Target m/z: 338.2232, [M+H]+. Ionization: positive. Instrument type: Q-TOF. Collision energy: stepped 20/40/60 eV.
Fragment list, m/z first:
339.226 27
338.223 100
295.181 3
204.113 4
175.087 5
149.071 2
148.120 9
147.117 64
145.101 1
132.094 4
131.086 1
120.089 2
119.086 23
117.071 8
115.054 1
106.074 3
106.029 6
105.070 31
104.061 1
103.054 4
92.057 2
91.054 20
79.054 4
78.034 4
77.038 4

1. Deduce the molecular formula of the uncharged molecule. C21H27N3O
2. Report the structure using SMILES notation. CC(C)c1ccc(CCN2CCN(C(=O)c3ccncc3)CC2)cc1
3. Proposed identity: 1-{2-[4-(propan-2-yl)phenyl]ethyl}-4-(pyridine-4-carbonyl)piperazine
